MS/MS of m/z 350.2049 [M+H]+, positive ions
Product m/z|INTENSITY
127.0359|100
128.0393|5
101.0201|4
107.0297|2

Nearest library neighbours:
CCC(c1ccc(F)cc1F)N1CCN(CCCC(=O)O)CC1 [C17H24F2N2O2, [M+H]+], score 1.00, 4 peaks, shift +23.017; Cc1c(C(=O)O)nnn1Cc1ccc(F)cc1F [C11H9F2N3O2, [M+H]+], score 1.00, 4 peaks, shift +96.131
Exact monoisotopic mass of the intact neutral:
349.1966
Best-fit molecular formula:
C19H25F2N3O
Annotate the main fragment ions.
127.0359 C7H5F2+
What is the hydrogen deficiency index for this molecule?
8
Q: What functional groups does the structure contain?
tertiary amine, urea, benzene ring, piperidine, aryl fluoride
Predicted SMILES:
C=CCN(C(=O)NC1CCN(Cc2ccc(F)c(F)c2)CC1)C1CC1
MS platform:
Bruker timsTOF Pro 2
Energy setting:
60 eV
CCS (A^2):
180.8
